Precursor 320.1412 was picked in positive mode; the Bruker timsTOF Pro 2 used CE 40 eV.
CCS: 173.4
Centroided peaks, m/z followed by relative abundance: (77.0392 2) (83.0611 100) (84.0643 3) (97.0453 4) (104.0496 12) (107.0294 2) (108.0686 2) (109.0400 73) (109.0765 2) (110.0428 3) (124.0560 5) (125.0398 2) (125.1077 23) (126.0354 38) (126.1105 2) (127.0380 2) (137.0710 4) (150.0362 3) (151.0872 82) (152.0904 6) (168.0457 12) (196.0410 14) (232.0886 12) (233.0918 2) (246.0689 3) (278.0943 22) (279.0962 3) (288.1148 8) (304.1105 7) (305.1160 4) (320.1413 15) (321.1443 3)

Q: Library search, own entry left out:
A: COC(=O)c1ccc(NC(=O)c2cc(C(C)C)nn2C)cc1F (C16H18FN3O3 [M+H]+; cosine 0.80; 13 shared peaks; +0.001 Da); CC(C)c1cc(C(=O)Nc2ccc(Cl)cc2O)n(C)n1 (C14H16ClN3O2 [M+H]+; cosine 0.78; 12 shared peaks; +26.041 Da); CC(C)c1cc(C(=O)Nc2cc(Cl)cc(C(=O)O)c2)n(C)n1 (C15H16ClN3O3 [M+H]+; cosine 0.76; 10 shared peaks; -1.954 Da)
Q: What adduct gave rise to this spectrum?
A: [M+H]+
Q: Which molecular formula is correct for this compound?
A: C16H18FN3O3
Q: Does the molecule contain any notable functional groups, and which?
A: carboxylic acid; amide; benzene ring; pyrazole; aryl fluoride
Q: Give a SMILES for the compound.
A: CC(C)c1cc(C(=O)Nc2ccc(CC(=O)O)c(F)c2)n(C)n1
Q: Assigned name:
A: 2-{2-fluoro-4-[1-methyl-3-(propan-2-yl)-1H-pyrazole-5-amido]phenyl}acetic acid
